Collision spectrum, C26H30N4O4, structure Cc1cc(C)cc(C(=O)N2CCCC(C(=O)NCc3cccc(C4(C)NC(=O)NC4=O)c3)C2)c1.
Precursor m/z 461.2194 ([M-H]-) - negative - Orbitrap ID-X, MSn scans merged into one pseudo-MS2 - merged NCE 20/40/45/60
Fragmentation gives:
461.219 100 C26H29N4O4-
158.061 60 C10H8NO-
41.998 52 CNO-
175.087 46 C10H11N2O-
259.144 33 C15H19N2O2-
216.139 26 C14H18NO-
160.064 22 C9H8N2O-
349.192 15 C22H25N2O2-
